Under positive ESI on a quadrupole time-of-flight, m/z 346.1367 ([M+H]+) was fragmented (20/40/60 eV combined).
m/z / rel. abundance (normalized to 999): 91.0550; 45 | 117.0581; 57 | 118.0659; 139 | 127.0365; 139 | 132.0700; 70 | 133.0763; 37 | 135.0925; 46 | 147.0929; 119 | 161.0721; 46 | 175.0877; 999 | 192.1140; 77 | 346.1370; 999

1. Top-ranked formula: C18H17F2N3O2
2. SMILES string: CN1C(=O)CC(NC(=O)Cc2c(F)cccc2F)C1c1cccnc1
